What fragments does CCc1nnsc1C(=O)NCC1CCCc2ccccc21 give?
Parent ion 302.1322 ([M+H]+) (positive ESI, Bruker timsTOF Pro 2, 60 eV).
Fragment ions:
mz;abundance;Annotation
70.9960;6;
85.0112;8;
91.0547;24;C7H7+
100.0097;29;C3H4N2S+
103.0543;4;C8H7+
105.0706;15;C8H9+
115.0331;100;C4H7N2S+
115.0549;20;C9H7+
116.0623;7;C9H8+
117.0704;23;C9H9+
128.0630;10;C10H8+
129.0701;14;C10H9+
130.0782;11;C10H10+
143.0856;3;C11H11+
145.1019;8;C11H13+
Ion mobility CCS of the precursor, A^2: 169.7
